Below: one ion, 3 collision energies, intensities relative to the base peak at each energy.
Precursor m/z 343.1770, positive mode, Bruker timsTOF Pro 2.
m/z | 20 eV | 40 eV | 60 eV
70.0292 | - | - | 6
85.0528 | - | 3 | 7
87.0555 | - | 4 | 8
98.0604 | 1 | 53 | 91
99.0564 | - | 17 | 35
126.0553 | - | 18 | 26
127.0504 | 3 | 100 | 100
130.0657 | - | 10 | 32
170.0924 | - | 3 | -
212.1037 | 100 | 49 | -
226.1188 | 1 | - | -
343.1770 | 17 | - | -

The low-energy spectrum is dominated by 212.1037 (C9H14N3O3+), the high-energy spectrum by 127.0504 (C5H7N2O2+).
1. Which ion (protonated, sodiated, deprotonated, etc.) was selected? [M+H]+
2. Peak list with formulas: 212.1037 C9H14N3O3+, 130.0657 C9H8N+, 127.0504 C5H7N2O2+, 126.0553 C6H8NO2+, 99.0564 C4H7N2O+, 98.0604 C5H8NO+
3. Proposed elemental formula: C18H22N4O3
4. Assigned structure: O1CCN(CC(=O)N2CCNC2=O)C(Cc2c[nH]c3ccccc23)C1
